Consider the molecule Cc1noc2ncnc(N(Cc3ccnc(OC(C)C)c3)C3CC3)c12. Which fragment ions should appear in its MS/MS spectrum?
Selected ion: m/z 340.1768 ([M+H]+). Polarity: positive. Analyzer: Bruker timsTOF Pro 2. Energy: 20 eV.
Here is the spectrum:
- 298.131 [999]
- 148.076 [62]
- 270.100 [56]
- 340.177 [52]
- 257.104 [21]
CCS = 181.2
